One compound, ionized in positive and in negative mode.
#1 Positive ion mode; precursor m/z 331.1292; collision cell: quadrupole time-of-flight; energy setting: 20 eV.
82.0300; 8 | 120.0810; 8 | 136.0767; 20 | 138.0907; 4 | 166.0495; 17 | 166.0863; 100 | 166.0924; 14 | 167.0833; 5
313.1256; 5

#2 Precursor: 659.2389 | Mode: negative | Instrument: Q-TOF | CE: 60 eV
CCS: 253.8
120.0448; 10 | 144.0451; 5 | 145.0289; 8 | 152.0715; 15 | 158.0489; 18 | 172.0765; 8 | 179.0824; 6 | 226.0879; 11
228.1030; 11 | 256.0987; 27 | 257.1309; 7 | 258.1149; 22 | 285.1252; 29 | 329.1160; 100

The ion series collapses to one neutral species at 330.1219 from 331.1292 as [M+H]+, 330.1231 from 659.2389 as [2M-H]-.
Q: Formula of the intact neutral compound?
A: C17H18N2O5
Q: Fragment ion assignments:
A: from the [M+H]+ precursor, 166.0863 C9H12NO2+, 166.0495 C8H8NO3+, 136.0767 C8H10NO+, 120.0810 C8H10N+, 82.0300 C4H4NO+
Q: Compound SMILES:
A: Cc1cc(C2(NC(=O)c3cccc(C(=O)O)c3)CCOCC2)on1
